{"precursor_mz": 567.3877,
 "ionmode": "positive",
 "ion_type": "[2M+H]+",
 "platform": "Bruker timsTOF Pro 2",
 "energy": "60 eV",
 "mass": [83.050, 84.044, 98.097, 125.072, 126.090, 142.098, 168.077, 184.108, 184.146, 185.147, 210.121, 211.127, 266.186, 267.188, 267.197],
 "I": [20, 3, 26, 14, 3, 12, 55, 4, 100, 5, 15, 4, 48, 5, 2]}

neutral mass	283.1896
formula	C14H25N3O3
fragments	266.186 C14H24N3O2+; 184.146 C9H18N3O+; 168.077 C7H10N3O2+; 98.097 C6H12N+; 83.050 C5H7O+
groups	amide, alcohol, urea, piperidine
smiles	CC(C)N1C(=O)NC2CN(C(=O)CC(C)(C)O)CCC21
